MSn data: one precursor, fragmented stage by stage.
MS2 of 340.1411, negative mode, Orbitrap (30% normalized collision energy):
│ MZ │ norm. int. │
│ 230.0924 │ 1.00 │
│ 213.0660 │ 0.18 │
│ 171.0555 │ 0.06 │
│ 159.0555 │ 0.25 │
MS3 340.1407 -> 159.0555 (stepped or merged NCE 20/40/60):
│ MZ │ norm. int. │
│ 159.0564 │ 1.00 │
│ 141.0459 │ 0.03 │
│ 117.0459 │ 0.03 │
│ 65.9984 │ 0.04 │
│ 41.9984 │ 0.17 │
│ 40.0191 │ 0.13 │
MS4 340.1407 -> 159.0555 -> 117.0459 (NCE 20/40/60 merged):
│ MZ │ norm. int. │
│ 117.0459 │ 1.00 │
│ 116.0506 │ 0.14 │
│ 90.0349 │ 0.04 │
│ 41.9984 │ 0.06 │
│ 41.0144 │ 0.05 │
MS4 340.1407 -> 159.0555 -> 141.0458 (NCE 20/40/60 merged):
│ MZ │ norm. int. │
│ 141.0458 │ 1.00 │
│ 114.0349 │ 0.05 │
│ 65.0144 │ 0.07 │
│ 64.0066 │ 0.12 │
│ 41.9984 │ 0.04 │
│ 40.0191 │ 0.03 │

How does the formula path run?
C17H18N5O3- -(C8H11N3O2)-> C9H7N2O- -(C2H2O)-> C7H5N2-
C17H18N5O3- -(C8H11N3O2)-> C9H7N2O- -(H2O)-> C9H5N2-
What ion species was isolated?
[M-H]-
Identify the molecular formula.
C17H19N5O3
Structure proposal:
Cc1noc(CCNC(=O)CCCc2nc(=O)c3ccccc3[nH]2)n1
